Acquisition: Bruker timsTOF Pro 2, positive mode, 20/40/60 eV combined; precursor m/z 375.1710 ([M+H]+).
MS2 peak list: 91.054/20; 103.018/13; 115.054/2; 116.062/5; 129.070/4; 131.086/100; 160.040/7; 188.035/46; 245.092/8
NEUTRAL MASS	374.1630
PRECURSOR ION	C23H23N2O3+
FRAGMENTS	188.035 C10H6NO3+; 131.086 C10H11+; 91.054 C7H7+
DIAGNOSTIC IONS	91.054 = benzyl/tropylium
FORMULA	C23H22N2O3
RDBE	14
GROUPS	amide; imide; benzene ring
NAME	N-cyclopropyl-2-methyl-1,3-dioxo-N-(1,2,3,4-tetrahydronaphthalen-1-yl)-2,3-dihydro-1H-isoindole-5-carboxamide
SMILES	CN1C(=O)c2ccc(C(=O)N(C3CC3)C3CCCc4ccccc43)cc2C1=O
